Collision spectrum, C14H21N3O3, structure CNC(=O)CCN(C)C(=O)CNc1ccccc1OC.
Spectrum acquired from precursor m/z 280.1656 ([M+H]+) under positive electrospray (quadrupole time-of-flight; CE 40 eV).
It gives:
[74.0603:180] [C3H8NO+]
[77.0390:30] [C6H5+]
[91.0547:43] [C7H7+]
[93.0580:62] [C6H7N+]
[106.0658:34] [C7H8N+]
[107.0501:22] [C7H7O+]
[108.0814:42] [C7H10N+]
[117.1032:90] [C5H13N2O+]
[118.0655:36] [C8H8N+]
[120.0453:461] [C7H6NO+]
[121.0528:971] [C7H7NO+]
[136.0764:999] [C8H10NO+]
